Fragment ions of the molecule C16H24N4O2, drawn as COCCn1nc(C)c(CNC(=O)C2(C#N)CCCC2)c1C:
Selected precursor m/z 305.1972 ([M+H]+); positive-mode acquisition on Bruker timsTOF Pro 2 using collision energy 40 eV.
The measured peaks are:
| m/z | rel. int. | ion |
|---|---|---|
| 167.1185 | 999 | C9H15N2O+ |
| 155.1183 | 74 | C8H15N2O+ |
| 135.0921 | 310 | C8H11N2+ |
| 123.0921 | 112 | C7H11N2+ |
| 109.0762 | 499 | C6H9N2+ |
| 94.0654 | 50 | C6H8N+ |
CCS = 176.2
